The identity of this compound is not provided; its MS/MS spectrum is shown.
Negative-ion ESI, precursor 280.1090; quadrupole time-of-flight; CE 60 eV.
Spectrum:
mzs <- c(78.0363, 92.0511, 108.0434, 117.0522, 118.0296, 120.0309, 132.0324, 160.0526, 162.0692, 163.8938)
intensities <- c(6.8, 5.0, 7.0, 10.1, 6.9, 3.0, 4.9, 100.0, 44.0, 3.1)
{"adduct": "[M-H]-", "formula": "C16H15N3O2", "smiles": "n1cnc(NC(=O)c2ccccc2C)c2c(C)c(C)oc12", "name": "N-{5,6-dimethylfuro[2,3-d]pyrimidin-4-yl}-2-methylbenzamide"}
